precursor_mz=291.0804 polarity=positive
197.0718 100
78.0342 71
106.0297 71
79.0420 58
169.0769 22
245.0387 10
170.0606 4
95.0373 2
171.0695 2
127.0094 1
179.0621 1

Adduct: [M+H]+
Formula: C14H14N2O3S
Fragments: 245.0387 C12H9N2O2S+, 197.0718 C12H9N2O+, 169.0769 C11H9N2+, 106.0297 C6H4NO+, 79.0420 C5H5N+, 78.0342 C5H4N+
Groups: amide, sulfone, benzene ring, pyridine
Smiles: CCS(=O)(=O)c1ccccc1NC(=O)c1cccnc1
Instrument: Bruker timsTOF Pro 2
Collision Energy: 40 eV
Ccs: 169.1
